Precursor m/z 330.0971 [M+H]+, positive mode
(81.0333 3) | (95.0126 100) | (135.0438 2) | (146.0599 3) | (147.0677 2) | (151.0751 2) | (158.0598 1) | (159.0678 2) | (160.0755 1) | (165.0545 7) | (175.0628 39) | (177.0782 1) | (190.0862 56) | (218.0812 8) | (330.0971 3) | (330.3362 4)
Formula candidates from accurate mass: C17H15NO6 (-0.3 ppm), C11H16N5O5P (+2.8 ppm), C16H10F3N5 (+3.0 ppm); 34 CHNOPSFCl formulas within 5 ppm. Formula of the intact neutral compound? C17H15NO6. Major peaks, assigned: 190.0862 C11H12NO2+, 175.0628 C10H9NO2+, 95.0126 C5H3O2+. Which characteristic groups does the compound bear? ester; methoxy; benzene ring; furan. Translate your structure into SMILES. COc1ccc(-c2cc(COC(=O)c3ccco3)no2)cc1OC. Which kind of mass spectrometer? Orbitrap ID-X. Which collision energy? 30% (normalized).
